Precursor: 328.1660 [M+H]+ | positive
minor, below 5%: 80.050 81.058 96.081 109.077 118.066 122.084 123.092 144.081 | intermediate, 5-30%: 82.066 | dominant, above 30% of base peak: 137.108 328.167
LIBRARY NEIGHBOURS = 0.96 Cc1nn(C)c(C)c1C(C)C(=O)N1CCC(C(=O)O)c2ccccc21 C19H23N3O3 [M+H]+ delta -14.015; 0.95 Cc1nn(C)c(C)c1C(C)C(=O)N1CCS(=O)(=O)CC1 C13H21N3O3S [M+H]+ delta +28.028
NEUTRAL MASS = 327.1583
FORMULA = C18H21N3O3
PRECURSOR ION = C18H22N3O3+
SMILES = Cc1nn(C)c(C)c1C(C)C(=O)N1CC(C(=O)O)c2ccccc21
INSTRUMENT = Bruker timsTOF Pro 2
COLLISION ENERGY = stepped 20/40/60 eV
CCS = 174.9
